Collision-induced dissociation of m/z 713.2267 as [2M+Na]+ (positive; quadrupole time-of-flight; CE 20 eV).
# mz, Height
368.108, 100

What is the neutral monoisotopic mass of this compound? 345.1188. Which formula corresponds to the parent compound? C16H18F3NO4. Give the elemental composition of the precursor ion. C32H36F6N2NaO8+.
